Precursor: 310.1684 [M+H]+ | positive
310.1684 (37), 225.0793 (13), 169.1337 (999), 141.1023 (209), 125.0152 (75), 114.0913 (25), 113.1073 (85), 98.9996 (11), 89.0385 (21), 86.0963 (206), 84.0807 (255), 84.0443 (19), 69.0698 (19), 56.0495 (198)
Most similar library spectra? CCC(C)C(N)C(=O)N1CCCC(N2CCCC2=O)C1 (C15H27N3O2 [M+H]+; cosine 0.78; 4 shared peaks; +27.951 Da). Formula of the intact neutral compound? C16H24ClN3O. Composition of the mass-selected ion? C16H25ClN3O+. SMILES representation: NC(CCNCc1ccc(Cl)cc1)C(=O)N1CCCCC1. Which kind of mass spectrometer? Orbitrap ID-X, MSn scans merged into one pseudo-MS2. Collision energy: NCE 20/30/40/60 merged.
